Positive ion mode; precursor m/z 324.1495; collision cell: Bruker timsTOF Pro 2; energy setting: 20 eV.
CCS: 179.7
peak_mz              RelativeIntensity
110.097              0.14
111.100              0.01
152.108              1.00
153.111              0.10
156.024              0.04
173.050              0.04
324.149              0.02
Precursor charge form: [M+H]+. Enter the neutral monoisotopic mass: 323.1416. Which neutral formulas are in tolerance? C12H15F2N9 (+1.2 ppm), C14H21N5O2S (+1.9 ppm), C12H23FN3O4P (+3.7 ppm), C10H21N5O7 (-5.8 ppm), C9H21F4N5OS (+6.0 ppm); 36 CHNOPSFCl formulas within 10 ppm. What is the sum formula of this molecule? C14H21N5O2S. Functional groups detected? amide, thioether. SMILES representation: Cc1nnc(SC(C)c2ncc(C(C)(C)C)o2)n1CC(N)=O. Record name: 2-(3-{[1-(5-tert-butyl-1,3-oxazol-2-yl)ethyl]sulfanyl}-5-methyl-4H-1,2,4-triazol-4-yl)acetamide.
